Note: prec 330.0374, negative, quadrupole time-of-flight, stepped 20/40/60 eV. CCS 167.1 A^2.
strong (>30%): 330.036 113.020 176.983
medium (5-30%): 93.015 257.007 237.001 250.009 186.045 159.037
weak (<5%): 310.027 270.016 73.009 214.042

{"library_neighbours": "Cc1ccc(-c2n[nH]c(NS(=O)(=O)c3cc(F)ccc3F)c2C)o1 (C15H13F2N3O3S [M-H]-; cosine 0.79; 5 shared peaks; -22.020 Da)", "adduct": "[M-H]-", "formula": "C12H11F2N3O4S", "precursor_ion": "C12H10F2N3O4S-", "fragments": "310.027 C12H9FN3O4S-, 250.009 C10H5FN3O2S-, 176.983 C6H3F2O2S-, 113.020 C6H3F2-", "smiles": "COC(=O)Cn1cc(NS(=O)(=O)c2ccc(F)cc2F)cn1", "name": "methyl 2-[4-(2,4-difluorobenzenesulfonamido)-1H-pyrazol-1-yl]acetate"}
